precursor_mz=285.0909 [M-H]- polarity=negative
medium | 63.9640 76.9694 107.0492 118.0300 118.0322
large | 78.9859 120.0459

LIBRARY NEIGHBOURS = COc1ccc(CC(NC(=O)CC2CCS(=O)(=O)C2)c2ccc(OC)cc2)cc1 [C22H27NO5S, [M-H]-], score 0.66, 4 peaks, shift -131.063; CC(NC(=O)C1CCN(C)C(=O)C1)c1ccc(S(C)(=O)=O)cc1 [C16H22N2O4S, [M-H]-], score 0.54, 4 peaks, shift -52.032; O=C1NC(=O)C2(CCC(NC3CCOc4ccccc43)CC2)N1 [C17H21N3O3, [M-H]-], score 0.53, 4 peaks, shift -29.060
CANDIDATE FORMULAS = C12H18N2O4S (-1.9 ppm), C14H19ClO4 (+3.5 ppm), C12H15F5O2 (-3.7 ppm), C13H19O5P (+4.1 ppm), C15H14N2O4 (+9.9 ppm); 41 CHNOPSFCl formulas within 10 ppm
FORMULA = C12H18N2O4S
FRAGMENTS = 120.0459 C7H6NO-, 78.9859 CH3O2S-, 63.9640 O2S-
SMILES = COc1ccc(CNC(=O)CN(C)S(C)(=O)=O)cc1
INSTRUMENT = Bruker timsTOF Pro 2
COLLISION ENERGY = 60 eV
CCS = 168.5
